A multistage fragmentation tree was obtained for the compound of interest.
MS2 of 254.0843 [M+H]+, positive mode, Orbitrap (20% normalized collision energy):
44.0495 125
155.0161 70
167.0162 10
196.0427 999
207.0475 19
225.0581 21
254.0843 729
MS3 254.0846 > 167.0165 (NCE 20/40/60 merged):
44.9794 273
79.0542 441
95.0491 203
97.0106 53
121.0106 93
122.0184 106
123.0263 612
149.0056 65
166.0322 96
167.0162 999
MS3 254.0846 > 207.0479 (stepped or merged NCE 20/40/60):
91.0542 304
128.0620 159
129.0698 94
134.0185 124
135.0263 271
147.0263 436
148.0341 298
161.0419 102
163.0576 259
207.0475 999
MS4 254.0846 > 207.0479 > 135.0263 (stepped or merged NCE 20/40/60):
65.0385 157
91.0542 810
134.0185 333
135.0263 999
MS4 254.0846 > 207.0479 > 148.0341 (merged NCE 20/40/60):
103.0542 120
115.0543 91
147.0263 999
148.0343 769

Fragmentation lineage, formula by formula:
C12H16NO3S+ -(C4H9NO)-> C8H7O2S+
C12H16NO3S+ -(CH5NO)-> C11H11O2S+ -(C3H4O2)-> C8H7S+
C12H16NO3S+ -(CH5NO)-> C11H11O2S+ -(C2H3O2)-> C9H8S+
1. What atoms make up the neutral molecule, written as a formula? C12H15NO3S
2. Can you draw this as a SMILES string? C(=O)(O)c1cc2c(s1)C1(CCNCC1)OCC2
